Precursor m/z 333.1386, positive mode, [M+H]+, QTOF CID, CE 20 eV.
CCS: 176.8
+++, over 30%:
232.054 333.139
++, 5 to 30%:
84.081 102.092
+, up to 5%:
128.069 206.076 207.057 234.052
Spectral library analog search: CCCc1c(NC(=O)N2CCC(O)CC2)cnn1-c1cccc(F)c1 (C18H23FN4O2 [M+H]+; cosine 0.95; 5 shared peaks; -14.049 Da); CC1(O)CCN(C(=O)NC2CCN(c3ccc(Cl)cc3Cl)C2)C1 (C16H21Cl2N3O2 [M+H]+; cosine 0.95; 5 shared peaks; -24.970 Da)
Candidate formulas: C16H20N4O2S (+1.9 ppm), C15H22ClFN2O3 (+3.1 ppm), C10H22F2N4O4S (-5.0 ppm), C9H20F3N6O2P (-7.3 ppm), C10H20ClF3N6O (-7.8 ppm); 65 CHNOPSFCl formulas within 10 ppm
What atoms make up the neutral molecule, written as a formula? C16H20N4O2S
What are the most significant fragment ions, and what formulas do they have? 232.054 C11H10N3OS+, 102.092 C5H12NO+, 84.081 C5H10N+
Identify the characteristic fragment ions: 84.081 = tetrahydropyridinium (piperidine type)
Which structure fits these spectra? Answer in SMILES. CSc1cnn(-c2ccccc2)c1NC(=O)N1CCC(O)CC1
Can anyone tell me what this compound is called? 4-hydroxy-N-[4-(methylsulfanyl)-1-phenyl-1H-pyrazol-5-yl]piperidine-1-carboxamide
